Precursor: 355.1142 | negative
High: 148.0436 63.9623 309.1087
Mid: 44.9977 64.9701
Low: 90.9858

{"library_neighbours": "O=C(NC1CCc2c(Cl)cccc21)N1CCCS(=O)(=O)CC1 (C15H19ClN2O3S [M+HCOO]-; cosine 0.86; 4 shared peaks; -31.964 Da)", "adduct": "[M+HCOO]-", "neutral_mass": "310.1163", "formula": "C12H20F2N2O3S", "groups": "sulfone; urea", "smiles": "O=C(NC1CCC(F)(F)CC1)N1CCCS(=O)(=O)CC1", "instrument": "Orbitrap ID-X, MSn scans merged into one pseudo-MS2", "collision_energy": "merged NCE 15/20/40/60"}
